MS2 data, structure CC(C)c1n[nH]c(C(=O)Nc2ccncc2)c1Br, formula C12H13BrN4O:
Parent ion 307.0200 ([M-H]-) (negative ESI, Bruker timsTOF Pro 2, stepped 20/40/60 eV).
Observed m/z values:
tall (30-100%)	307.020 [C12H12BrN4O-]	78.919 [Br-]	186.988 [C6H8BrN2-]
medium (5-30%)	117.930	194.956 [C7H4BrN2-]	264.014
